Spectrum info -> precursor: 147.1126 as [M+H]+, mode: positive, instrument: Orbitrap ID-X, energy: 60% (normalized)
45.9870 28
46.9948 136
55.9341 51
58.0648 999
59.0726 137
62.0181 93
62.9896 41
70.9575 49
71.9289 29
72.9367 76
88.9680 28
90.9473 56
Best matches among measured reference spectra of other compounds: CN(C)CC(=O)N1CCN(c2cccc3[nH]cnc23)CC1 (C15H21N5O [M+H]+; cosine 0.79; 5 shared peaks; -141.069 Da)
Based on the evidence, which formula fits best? C6H15N2O2+
MS2 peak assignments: 59.0726 C3H9N+, 58.0648 C3H8N+
Rings/DBs: 1
Molecule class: Carboxylic acids and derivatives / Amino acids, peptides, and analogues
Which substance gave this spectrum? Mildronate
What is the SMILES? C[N+](C)(C)NCCC(=O)O
